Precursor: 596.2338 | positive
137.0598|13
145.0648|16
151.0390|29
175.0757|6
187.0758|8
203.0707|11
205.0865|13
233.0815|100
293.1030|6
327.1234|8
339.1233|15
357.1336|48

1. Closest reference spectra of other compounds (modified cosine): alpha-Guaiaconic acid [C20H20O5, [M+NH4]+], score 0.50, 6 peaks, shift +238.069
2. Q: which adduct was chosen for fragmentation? [M+NH4]+
3. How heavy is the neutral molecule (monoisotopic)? 578.1999
4. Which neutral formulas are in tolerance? C28H34O13 (+0.1 ppm), C30H29ClF2N6O2 (-1.5 ppm), C22H31Cl2F3N10O (-2.0 ppm), C21H36ClF4N6O2PS (+2.9 ppm); 339 CHNOPSFCl formulas within 5 ppm
5. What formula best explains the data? C28H34O13
6. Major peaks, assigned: 357.1336 C20H21O6+; 233.0815 C13H13O4+; 151.0390 C8H7O3+
7. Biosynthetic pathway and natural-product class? Shikimates and Phenylpropanoids > Lignans > Furofuranoid lignans
8. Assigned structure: O1CC2(OC(C)=O)C(c3ccc(OC4OC(CO)C(O)C(O)C4O)c(OC)c3)OCC2C1c1ccc(O)c(OC)c1
9. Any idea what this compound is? 8-Hydroxypinoresinol-acetat
10. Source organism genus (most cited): Olea
11. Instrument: Orbitrap ID-X
12. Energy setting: NCE 15/20/60 merged
